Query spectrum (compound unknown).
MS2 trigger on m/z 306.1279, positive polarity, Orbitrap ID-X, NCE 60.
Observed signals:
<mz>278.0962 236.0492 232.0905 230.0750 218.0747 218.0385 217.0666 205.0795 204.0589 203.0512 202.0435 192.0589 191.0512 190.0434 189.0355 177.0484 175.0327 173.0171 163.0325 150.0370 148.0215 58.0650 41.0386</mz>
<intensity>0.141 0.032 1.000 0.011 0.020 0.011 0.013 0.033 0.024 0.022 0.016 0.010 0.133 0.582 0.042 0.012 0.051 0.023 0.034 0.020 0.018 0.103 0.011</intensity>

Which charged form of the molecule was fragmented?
[M+H]+
Q: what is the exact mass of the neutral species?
305.1198
Precursor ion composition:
C15H20N3O2S+
Write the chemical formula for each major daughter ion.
278.0962 C13H16N3O2S+, 232.0905 C12H14N3S+, 191.0512 C9H9N3S+, 190.0434 C9H8N3S+, 58.0650 C3H8N+
What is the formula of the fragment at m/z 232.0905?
C12H14N3S+
List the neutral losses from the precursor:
C2H4 (ethylene) to 278.0962; C3H6O2 (C3H6O2 (methyl acetate or propionic acid)) to 232.0905
Molecular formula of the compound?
C15H19N3O2S
What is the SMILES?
c1nc(NCCC)c2c3c(sc2n1)CCC3C(=O)OCC
